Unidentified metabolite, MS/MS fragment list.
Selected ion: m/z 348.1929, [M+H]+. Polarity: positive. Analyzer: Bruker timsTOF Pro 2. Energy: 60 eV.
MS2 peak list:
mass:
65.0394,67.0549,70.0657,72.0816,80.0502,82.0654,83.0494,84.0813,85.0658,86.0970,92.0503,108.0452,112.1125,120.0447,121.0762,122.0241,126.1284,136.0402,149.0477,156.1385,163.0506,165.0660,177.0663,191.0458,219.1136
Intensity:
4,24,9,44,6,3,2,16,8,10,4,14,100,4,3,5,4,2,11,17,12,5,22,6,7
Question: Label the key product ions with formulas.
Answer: 177.0663 C9H9N2O2+; 156.1385 C9H18NO+; 112.1125 C7H14N+; 72.0816 C4H10N+; 67.0549 C5H7+
Question: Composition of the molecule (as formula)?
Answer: C18H25N3O4
Question: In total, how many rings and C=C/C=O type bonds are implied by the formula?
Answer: 8
Question: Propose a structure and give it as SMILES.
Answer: CC(C)C(NC1CCOCC1)C(=O)Nc1ccc2oc(=O)n(C)c2c1
